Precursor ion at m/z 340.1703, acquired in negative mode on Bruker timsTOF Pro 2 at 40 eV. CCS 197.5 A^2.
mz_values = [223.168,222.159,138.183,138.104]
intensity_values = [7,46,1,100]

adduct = [M-H]-
neutral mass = 341.1773
candidate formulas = C16H24F5NO (-0.7 ppm), C16H27N3O3S (+0.8 ppm), C14H32NO4PS (-4.1 ppm), C9H24FN9O2S (+5.3 ppm), C14H26F3N3OS (+7.9 ppm); 39 CHNOPSFCl formulas within 10 ppm
formula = C16H27N3O3S
fragments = 138.104 C7H12N3-
name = N-[3-tert-butyl-1-(1,1-dioxo-1lambda6-thiolan-3-yl)-1H-pyrazol-5-yl]-3-methylbutanamide
smiles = CC(C)CC(=O)Nc1cc(C(C)(C)C)nn1C1CCS(=O)(=O)C1
